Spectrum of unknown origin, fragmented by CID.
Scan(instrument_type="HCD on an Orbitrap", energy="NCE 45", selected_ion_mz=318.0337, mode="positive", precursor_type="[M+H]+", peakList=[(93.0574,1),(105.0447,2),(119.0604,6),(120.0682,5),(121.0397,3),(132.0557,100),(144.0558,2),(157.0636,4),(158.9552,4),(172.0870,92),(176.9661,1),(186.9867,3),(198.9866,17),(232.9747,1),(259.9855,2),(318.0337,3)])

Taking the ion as [M+H]+, the neutral mass is 318.0337 - 1.0073 = 317.0264 Da.
Elemental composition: C13H12BrN5, -3.7 ppm, RDBE 10.
Sub-formulas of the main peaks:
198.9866 C7H8BrN2+, loss of C6H5N3
172.0870 C10H10N3+, loss of C3H3BrN2
132.0557 C7H6N3+, loss of C6H7BrN2
120.0682 C7H8N2+, loss of C6H5BrN3
119.0604 C7H7N2+, loss of C6H6BrN3
Portions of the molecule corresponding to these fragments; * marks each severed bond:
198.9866 *CC(C*)Cn1cc(Br)cn1
172.0870 *CC1CN(c2ccc(C#N)cn2)C1
Hence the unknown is N#Cc1ccc(N2CC(Cn3cc(Br)cn3)C2)nc1, corresponding to C13H12BrN5.
